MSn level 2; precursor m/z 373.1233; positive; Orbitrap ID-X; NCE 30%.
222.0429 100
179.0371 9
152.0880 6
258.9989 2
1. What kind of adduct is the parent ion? [M+H]+
2. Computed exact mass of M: 372.1165
3. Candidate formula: C16H19ClF2N4O2
4. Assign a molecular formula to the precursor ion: C16H20ClF2N4O2+
5. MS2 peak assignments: 222.0429 C10H9ClN3O+, 179.0371 C9H8ClN2+, 152.0880 C6H12F2NO+
6. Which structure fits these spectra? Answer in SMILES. Cn1c(CNC(=O)N2CCC(F)(F)C(CO)C2)nc2cccc(Cl)c21
